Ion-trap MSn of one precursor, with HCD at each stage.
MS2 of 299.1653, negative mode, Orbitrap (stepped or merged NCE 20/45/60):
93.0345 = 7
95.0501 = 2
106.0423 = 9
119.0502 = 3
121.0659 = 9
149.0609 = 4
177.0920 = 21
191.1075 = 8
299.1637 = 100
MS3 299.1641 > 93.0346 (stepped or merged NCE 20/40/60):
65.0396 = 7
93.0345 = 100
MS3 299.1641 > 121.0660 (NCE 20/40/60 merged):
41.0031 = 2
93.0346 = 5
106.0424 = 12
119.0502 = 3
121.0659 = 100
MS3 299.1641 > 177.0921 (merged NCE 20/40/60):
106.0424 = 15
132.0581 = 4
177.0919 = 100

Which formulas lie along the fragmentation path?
C19H23O3- -(C13H18O2)-> C6H5O-
C19H23O3- -(C11H14O2)-> C8H9O-
C19H23O3- -(C8H10O)-> C11H13O2-
1. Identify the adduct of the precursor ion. [M-H]-
2. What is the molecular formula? C19H24O3
3. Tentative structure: Oc1ccc(CCCCC(O)CCc2ccc(O)cc2)cc1
4. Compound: (+)-Centrolobol
